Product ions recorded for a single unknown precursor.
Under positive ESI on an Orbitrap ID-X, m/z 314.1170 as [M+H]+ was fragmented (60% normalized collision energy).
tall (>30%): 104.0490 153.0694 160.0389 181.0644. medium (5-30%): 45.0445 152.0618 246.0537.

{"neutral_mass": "313.1103", "precursor_ion": "C21H16NO2+", "fragments": "160.0389 C9H6NO2+, 153.0694 C12H9+, 152.0618 C12H8+, 104.0490 C7H6N+", "formula": "C21H15NO2", "rdbe": "15", "name": "2-(biphenyl-4-yl)-6-methyl-4H-3,1-benzoxazin-4-one", "smiles": "Cc1ccc2nc(-c3ccc(-c4ccccc4)cc3)oc(=O)c2c1"}
